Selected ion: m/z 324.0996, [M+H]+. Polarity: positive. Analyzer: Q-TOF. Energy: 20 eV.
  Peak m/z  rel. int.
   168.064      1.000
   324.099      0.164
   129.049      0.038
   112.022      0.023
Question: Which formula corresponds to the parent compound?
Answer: C12H16F3N3O2S
Question: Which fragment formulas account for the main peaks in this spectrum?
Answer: 168.064 C6H9F3NO+; 129.049 C5H9N2S+
Question: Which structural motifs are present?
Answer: amide, tertiary amine, morpholine, thiazole, trifluoromethyl
Question: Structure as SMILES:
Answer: CC(NC(=O)C1COCCN1CC(F)(F)F)c1nccs1
